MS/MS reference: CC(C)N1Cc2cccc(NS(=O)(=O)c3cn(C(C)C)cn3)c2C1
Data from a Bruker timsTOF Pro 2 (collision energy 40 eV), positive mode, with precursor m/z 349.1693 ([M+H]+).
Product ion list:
MZ=106.0652|INT=5 C7H8N+
MZ=111.0917|INT=3 C6H11N2+
MZ=118.0651|INT=4 C8H8N+
MZ=119.0732|INT=10 C8H9N+
MZ=120.0801|INT=5 C8H10N+
MZ=130.9915|INT=2 C3H3N2O2S+
MZ=132.0702|INT=7
MZ=133.0764|INT=100 C8H9N2+
MZ=161.1078|INT=45 C10H13N2+
MZ=172.0867|INT=5
MZ=173.0383|INT=7
MZ=174.1138|INT=4 C11H14N2+
MZ=175.1234|INT=19 C11H15N2+
MZ=176.1310|INT=21 C11H16N2+
MZ=186.1034|INT=6
MZ=214.1336|INT=6
MZ=236.0487|INT=3 C10H10N3O2S+
MZ=278.0964|INT=4 C13H16N3O2S+
MZ=307.1223|INT=5 C14H19N4O2S+
MZ=349.1691|INT=3 C17H25N4O2S+
